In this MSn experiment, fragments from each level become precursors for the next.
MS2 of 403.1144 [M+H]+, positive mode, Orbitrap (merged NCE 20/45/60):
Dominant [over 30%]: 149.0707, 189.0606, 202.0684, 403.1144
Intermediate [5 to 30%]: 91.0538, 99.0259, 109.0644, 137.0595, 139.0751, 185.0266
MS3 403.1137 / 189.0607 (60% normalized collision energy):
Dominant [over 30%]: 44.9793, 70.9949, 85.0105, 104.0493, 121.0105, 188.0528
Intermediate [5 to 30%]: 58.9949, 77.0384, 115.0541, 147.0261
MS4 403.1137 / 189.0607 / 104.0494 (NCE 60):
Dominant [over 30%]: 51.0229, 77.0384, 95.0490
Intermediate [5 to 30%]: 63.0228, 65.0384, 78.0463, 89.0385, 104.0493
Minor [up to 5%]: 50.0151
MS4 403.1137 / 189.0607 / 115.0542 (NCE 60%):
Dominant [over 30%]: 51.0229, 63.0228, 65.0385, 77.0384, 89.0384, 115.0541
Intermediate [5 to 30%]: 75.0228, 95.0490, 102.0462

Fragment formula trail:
C20H23N2O3S2+, minus C9H12NO3S gives C11H11NS+
1. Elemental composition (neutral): C20H22N2O3S2
2. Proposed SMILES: COc1ccc(S(=O)(=O)NCCc2sc(-c3ccccc3)nc2C)cc1C
